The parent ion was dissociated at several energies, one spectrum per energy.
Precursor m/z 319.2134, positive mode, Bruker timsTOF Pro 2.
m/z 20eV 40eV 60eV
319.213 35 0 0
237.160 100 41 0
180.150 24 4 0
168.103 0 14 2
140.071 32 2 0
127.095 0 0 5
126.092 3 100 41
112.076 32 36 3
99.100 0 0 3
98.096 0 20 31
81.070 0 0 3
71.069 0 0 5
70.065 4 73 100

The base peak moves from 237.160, C13H21N2O2+, at the lowest energy to 70.065, C4H8N+, at the highest.
Question: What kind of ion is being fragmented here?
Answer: [M+H]+
Question: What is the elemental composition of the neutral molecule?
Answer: C17H26N4O2
Question: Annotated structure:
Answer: CC(=O)N1CCCC1C(=O)N1CCCCC1Cn1cc(C)cn1
